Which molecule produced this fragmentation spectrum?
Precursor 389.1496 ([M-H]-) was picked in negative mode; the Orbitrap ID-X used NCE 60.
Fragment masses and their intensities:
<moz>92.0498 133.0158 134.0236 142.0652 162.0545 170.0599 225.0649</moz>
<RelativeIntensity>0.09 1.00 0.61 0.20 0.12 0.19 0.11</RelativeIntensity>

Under [M-H]-, neutral M equals 389.1496 + 1.0073 = 390.1569 Da.
The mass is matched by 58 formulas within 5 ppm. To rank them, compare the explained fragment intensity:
C17H23N6O3P -0.1 ppm, 100%
C18H23ClN6O2 -0.6 ppm, 100%
C16H19FN8O3 +1.2 ppm, 100%
C23H22N2O4 -2.8 ppm, 100%
Fragment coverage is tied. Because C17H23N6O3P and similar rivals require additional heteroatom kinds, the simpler C23H22N2O4 is chosen (-2.8 ppm; RDBE 14).
Main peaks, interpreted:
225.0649 C13H9N2O2-, loss of C10H12O2
162.0545 C9H8NO2-, loss of C14H13NO2
134.0236 C7H4NO2-, loss of C16H17NO2
92.0498 C6H6N-, loss of C17H15NO4
Substructures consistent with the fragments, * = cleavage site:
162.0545 *N=Cc1ccc(O*)c(OCC)c1
134.0236 *Nc1ccccc1C(=O)O
92.0498 *Nc1ccccc1*
Answer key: 2-{2-[4-(benzyloxy)-3-ethoxybenzylidene]hydrazino}benzoic acid (C23H22N2O4); SMILES CCOc1cc(C=NNc2ccccc2C(=O)O)ccc1OCc1ccccc1
